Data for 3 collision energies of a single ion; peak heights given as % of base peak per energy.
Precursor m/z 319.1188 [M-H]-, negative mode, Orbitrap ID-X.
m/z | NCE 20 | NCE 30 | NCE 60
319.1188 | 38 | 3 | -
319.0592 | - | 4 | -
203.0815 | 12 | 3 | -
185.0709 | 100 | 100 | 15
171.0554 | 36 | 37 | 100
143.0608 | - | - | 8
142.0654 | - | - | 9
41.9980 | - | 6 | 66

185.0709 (C11H9N2O-) dominates at low energy and 171.0554 (C10H7N2O-) at high energy.
1. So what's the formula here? C18H16N4O2
2. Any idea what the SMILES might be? Cc1cccnc1NC(=O)Cn1cnc(-c2ccccc2)cc1=O
